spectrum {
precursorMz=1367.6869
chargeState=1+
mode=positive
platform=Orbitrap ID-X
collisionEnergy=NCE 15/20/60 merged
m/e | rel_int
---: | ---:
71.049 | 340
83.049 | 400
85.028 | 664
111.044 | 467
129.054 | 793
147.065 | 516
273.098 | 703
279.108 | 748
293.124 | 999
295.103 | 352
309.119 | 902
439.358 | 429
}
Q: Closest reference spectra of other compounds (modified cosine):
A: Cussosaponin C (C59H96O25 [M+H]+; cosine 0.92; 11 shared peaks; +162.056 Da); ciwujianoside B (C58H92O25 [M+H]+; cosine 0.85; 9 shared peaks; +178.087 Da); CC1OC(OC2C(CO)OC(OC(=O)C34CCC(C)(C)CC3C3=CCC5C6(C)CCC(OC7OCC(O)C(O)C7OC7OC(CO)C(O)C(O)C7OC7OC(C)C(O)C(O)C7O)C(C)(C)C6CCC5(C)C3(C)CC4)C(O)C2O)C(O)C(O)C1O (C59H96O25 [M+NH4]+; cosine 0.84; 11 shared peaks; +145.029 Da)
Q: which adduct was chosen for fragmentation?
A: [M+H]+
Q: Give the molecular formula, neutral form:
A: C65H106O30
Q: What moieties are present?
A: ester; alcohol; glycoside
Q: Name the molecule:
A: Raddeanoside R8
Q: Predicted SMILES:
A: CC1OC(OC2C(CO)OC(OCC3OC(OC(=O)C45CCC(C)(C)CC4C4=CCC6C7(C)CCC(OC8OCC(O)C(O)C8OC8OC(CO)C(O)C(O)C8OC8OC(C)C(O)C(O)C8O)C(C)(C)C7CCC6(C)C4(C)CC5)C(O)C(O)C3O)C(O)C2O)C(O)C(O)C1O
